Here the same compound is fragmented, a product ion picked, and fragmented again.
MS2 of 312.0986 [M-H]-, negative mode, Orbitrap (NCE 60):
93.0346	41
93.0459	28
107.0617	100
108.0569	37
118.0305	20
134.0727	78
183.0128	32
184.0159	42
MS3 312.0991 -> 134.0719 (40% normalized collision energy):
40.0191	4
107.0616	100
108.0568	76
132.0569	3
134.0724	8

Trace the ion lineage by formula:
C16H14N3O4- -(C9H6O4)-> C7H8N3-
formula: C16H15N3O4
smiles: Cc1cc(C(=O)N2CCOc3ccccc3C2C(=O)O)ncn1
